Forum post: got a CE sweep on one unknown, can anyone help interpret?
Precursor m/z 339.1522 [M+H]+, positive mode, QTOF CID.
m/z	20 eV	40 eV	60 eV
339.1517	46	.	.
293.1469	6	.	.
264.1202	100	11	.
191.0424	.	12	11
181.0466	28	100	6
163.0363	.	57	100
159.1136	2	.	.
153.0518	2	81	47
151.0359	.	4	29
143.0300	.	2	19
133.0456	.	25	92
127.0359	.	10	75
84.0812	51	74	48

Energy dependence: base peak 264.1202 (C15H16F2NO+) at low CE -> 163.0363 (C10H5F2+) at high CE.
Q: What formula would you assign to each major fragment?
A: 264.1202 C15H16F2NO+; 181.0466 C10H7F2O+; 163.0363 C10H5F2+; 153.0518 C9H7F2+; 151.0359 C9H5F2+; 127.0359 C7H5F2+; 84.0812 C5H10N+
Q: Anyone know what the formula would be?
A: C17H20F2N2O3
Q: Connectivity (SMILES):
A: CC1(NCC(=O)O)CCN(C(=O)C2CC2c2ccc(F)cc2F)C1
Q: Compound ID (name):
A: 2-({1-[2-(2,4-difluorophenyl)cyclopropanecarbonyl]-3-methylpyrrolidin-3-yl}amino)acetic acid
